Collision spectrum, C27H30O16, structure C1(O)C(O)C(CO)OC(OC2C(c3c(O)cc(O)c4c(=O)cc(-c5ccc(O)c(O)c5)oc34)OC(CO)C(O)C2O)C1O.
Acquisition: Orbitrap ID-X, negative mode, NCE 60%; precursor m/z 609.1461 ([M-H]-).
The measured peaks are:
strong (>30%): 309.0405 327.0511
medium (5-30%): 59.0134 133.0293 285.0405 297.0404 298.0483 299.0561 357.0617
weak (<5%): 284.0327 311.0562 339.0512
